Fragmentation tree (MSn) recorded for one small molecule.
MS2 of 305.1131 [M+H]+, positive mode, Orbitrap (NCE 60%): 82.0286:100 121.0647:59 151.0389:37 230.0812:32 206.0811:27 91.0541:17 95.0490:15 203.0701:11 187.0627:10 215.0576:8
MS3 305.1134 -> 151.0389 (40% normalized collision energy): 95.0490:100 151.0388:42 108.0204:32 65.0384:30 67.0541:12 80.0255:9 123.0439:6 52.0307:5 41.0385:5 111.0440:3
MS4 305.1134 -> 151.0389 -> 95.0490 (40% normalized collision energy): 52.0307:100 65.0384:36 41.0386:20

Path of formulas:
C15H17N2O5+ -(C7H10N2O2)-> C8H7O3+ -(C2O2)-> C6H7O+
Assigned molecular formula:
C15H16N2O5
Proposed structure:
COc1ccc(C(C)=O)c(Oc2cc(=O)n(C)c(=O)n2C)c1
